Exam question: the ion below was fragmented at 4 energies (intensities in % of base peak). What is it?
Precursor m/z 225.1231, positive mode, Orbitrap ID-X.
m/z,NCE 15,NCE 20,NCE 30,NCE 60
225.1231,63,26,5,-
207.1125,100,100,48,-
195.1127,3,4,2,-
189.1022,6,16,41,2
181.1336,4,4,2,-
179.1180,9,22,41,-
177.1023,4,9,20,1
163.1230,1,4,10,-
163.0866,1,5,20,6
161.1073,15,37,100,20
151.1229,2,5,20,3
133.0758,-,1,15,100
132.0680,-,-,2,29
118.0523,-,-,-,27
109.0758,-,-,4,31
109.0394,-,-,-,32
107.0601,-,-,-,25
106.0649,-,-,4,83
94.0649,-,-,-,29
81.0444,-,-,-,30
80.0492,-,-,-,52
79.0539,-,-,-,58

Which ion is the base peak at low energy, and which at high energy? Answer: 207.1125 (C11H15N2O2+) and 133.0758 (C8H9N2+), respectively.
{"adduct": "[M+H]+", "fragments": "207.1125 C11H15N2O2+; 189.1022 C11H13N2O+; 179.1180 C10H15N2O+; 177.1023 C10H13N2O+; 163.1230 C10H15N2+; 163.0866 C9H11N2O+; 161.1073 C10H13N2+; 151.1229 C9H15N2+", "formula": "C11H16N2O3", "smiles": "CCn1cc(C(=O)O)c(C2CCOCC2)n1"}
